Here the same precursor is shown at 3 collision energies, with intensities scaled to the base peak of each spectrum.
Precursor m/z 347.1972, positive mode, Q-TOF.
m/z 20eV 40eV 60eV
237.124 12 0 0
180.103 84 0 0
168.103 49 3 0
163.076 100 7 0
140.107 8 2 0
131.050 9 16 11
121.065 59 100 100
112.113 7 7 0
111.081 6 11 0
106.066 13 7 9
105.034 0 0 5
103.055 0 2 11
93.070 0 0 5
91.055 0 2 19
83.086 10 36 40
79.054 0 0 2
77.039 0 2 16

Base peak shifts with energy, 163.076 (C10H11O2+) first, then 121.065 (C8H9O+) at the top of the ramp.
ADDUCT	[M+H]+
FRAGMENTS	237.124 C12H17N2O3+, 180.103 C10H14NO2+, 168.103 C9H14NO2+, 163.076 C10H11O2+, 131.050 C9H7O+, 121.065 C8H9O+, 111.081 C7H11O+, 106.066 C7H8N+
FORMULA	C19H26N2O4
SMILES	COC(=O)CC(NC(=O)CNC(=O)C1CCCCC1)c1ccccc1
NAME	methyl 3-[2-(cyclohexylformamido)acetamido]-3-phenylpropanoate
